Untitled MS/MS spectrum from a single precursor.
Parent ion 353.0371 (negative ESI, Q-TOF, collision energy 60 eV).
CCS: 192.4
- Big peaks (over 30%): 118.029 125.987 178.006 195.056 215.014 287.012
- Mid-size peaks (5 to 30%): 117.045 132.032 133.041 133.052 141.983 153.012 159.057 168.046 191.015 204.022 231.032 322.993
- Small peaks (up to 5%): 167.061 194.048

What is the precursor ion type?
[M-H]-
Key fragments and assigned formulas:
322.993 C13H8ClN2O4S-; 133.041 C7H5N2O-; 118.029 C7H4NO-; 117.045 C7H5N2-
Formula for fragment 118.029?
C7H4NO-
Elemental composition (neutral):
C15H15ClN2O4S
What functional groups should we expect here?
amide; methoxy; aniline nitrogen; sulfonamide; benzene ring; aryl chloride
Propose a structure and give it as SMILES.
COc1cc(S(=O)(=O)Nc2ccc(NC(C)=O)cc2)ccc1Cl
